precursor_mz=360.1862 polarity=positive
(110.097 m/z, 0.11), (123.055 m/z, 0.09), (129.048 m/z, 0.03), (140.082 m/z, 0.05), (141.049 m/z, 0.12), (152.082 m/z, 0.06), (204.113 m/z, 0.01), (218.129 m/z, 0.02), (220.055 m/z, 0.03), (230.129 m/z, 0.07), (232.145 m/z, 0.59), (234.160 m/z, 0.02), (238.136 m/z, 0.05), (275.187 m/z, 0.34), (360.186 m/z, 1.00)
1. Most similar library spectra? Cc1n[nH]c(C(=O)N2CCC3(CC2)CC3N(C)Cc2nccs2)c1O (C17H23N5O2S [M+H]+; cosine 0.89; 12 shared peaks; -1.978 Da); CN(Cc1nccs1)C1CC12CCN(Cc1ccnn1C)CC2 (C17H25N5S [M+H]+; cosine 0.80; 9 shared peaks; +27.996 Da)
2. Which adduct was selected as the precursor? [M+H]+
3. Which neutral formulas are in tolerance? C16H32Cl2FNO2 (-1.4 ppm), C18H25N5OS (+2.6 ppm), C9H24F2N9O2P (+8.5 ppm), C12H30FN5O2S2 (-9.9 ppm); 48 CHNOPSFCl formulas within 10 ppm
4. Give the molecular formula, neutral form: C18H25N5OS
5. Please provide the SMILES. CCc1cc(C(=O)N2CCC3(CC2)CC3N(C)Cc2nccs2)[nH]n1
6. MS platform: Bruker timsTOF Pro 2
7. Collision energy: 20 eV
8. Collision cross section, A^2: 182.4
